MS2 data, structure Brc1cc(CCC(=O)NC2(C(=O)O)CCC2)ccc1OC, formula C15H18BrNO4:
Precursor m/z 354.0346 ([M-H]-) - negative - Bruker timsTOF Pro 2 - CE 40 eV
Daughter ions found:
Dominant (> 30 %): [78.919	114.056]
Intermediate (5–30 %): [86.025	96.046]
